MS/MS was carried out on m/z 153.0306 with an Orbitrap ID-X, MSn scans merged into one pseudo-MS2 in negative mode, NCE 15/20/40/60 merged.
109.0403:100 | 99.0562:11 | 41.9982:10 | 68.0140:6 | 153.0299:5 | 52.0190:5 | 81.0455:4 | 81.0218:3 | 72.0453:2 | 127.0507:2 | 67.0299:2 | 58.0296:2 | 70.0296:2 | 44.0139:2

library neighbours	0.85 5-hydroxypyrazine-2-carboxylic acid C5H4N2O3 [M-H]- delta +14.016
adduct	[M-H]-
formula	C6H6N2O3
fragments	109.0403 C5H5N2O-; 81.0455 C4H5N2-; 41.9982 CNO-
neutral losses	CO2 (carbon dioxide) to 109.0403
diagnostic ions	41.9982 = cyanate
groups	carboxylic acid, pyrimidine
smiles	O=C(O)Cn1cnccc1=O
